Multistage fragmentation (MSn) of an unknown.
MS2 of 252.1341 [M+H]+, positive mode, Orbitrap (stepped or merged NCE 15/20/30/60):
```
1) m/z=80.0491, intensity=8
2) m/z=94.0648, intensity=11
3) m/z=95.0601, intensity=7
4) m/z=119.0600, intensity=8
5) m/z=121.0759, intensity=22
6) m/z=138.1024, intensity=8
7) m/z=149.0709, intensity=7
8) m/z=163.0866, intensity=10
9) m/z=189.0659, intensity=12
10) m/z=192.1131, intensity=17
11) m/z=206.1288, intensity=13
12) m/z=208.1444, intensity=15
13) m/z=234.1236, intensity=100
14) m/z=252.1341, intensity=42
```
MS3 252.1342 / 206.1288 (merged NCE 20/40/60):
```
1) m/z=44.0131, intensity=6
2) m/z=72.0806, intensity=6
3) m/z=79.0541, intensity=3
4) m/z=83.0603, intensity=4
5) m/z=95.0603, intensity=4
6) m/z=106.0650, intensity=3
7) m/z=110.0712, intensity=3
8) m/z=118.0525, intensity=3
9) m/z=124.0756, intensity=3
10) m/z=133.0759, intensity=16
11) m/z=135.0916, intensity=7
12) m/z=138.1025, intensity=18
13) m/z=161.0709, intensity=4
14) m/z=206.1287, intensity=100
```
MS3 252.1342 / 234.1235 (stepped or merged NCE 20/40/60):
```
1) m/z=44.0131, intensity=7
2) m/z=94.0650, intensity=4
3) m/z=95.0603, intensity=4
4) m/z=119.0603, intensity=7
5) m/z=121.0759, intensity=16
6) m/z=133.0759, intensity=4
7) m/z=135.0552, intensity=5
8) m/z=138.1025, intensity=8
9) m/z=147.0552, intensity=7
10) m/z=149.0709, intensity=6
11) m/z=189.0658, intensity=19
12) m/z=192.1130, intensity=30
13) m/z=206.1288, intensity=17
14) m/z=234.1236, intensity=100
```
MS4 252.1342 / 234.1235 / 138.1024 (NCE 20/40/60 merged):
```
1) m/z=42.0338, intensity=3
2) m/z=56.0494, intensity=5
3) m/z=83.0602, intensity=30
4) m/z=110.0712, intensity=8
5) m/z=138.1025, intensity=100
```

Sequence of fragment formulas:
C12H18N3O3+, minus CH2O2 gives C11H16N3O+
C12H18N3O3+, minus H2O gives C12H16N3O2+, minus C5H4O2 gives C7H12N3+
{"formula": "C12H17N3O3", "smiles": "CCN1C(=O)CCC(C(=O)O)C1c1cnn(C)c1"}
